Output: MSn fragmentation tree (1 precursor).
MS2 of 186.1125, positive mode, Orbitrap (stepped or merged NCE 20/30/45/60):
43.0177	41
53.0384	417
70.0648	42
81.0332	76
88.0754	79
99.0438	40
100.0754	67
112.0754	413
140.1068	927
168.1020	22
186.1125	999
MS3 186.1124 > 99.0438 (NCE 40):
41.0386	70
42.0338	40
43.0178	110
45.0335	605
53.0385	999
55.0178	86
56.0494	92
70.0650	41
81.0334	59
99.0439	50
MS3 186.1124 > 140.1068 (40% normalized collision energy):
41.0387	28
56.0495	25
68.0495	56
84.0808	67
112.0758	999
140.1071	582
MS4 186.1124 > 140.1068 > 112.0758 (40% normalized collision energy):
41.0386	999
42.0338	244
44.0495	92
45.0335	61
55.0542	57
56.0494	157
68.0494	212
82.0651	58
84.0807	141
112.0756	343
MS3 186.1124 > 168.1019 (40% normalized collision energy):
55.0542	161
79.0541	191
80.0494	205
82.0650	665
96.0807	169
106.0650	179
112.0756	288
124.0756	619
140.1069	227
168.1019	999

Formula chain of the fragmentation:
C9H16NO3+ -(C4H9NO)-> C5H7O2+
C9H16NO3+ -(CH2O2)-> C8H14NO+ -(C2H4)-> C6H10NO+
C9H16NO3+ -(H2O)-> C9H14NO2+
- Which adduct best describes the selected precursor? [M+H]+
- Which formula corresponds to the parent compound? C9H15NO3
- What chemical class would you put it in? Organic acids and derivatives > Carboxylic acids and derivatives
- Structure, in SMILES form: O=C(O)C1(N2CCOCC2)CCC1
